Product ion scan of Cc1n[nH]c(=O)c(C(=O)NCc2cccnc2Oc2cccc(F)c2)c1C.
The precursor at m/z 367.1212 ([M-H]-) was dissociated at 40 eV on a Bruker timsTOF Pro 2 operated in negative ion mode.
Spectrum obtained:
strong (>30%): 111.025 123.056
medium (5-30%): 95.061 148.051 188.052
weak (<5%): 149.035 160.056 367.121
